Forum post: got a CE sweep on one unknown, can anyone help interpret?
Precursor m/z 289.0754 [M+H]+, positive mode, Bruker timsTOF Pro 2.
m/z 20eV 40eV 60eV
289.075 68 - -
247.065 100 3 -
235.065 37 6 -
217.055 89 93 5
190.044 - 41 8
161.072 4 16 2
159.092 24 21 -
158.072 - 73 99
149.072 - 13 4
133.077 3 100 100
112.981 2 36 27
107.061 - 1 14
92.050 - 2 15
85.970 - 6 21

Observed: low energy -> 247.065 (C11H11N4OS+) base peak; high energy -> 133.077 (C8H9N2+) base peak.
FRAGMENTS	247.065 C11H11N4OS+, 235.065 C10H11N4OS+, 217.055 C10H9N4S+, 190.044 C9H8N3S+, 161.072 C9H9N2O+, 159.092 C10H11N2+, 149.072 C8H9N2O+, 133.077 C8H9N2+
FORMULA	C13H12N4O2S
NAME	1-methyl-5-(1,2,5-thiadiazole-3-carbonyl)-2,3,4,5-tetrahydro-1H-1,5-benzodiazepin-2-one
SMILES	CN1C(=O)CCN(C(=O)c2cnsn2)c2ccccc21
